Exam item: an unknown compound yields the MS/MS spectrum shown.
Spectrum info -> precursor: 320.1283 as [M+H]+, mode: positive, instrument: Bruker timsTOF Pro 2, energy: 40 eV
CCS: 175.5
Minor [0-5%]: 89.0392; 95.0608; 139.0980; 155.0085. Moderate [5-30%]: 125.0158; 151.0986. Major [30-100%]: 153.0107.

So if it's [M+H]+, the molecule itself is 320.1283 - 1.0073 = 319.1210 Da.
Of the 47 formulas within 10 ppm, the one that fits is C15H18ClN5O (+3.2 ppm, RDBE 9).
Peak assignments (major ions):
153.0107 C8H6ClO+, loss of C7H13N5
151.0986 C7H11N4+, loss of C8H8ClNO
125.0158 C7H6Cl+, loss of C8H13N5O; chlorobenzyl
Conclusion: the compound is Cc1ccc(C(=O)N2CCCC2c2nc(N)n(C)n2)c(Cl)c1, formula C15H18ClN5O.
